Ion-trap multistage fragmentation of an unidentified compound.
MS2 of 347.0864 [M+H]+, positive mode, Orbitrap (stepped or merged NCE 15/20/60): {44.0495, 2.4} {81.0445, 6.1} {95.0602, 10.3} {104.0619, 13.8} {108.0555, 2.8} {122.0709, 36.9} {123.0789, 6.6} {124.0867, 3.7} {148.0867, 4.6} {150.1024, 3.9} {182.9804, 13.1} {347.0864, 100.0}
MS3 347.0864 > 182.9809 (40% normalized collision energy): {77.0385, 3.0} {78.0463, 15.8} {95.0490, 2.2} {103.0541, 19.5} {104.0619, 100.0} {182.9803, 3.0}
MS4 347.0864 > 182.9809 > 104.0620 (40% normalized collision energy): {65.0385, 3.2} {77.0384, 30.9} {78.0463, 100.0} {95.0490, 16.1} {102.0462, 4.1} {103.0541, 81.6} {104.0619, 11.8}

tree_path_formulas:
C16H20BrN4+ -(C8H12N4)-> C8H8Br+ -(Br)-> C8H8+
MolecularFormula: C16H19BrN4
Annotated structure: Brc1ccc(CCN2CCN(c3ccncn3)CC2)cc1
Structure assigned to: 4-{4-[2-(4-bromophenyl)ethyl]piperazin-1-yl}pyrimidine
